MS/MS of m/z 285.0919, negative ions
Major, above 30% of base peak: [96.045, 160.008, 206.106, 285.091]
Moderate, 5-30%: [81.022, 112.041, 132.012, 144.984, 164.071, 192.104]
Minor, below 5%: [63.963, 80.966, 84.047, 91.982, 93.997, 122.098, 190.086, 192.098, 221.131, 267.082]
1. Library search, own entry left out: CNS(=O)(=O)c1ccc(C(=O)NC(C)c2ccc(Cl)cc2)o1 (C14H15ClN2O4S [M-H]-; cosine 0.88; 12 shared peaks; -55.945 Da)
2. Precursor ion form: [M-H]-
3. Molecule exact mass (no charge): 286.0987
4. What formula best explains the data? C12H18N2O4S
5. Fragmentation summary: 160.008 C5H6NO3S-, 96.045 C5H6NO-, 81.022 C4H3NO-
6. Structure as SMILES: CNS(=O)(=O)c1ccc(C(=O)NCC2(C)CCC2)o1
7. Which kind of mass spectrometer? Bruker timsTOF Pro 2
8. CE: 20/40/60 eV combined
9. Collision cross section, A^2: 173.5
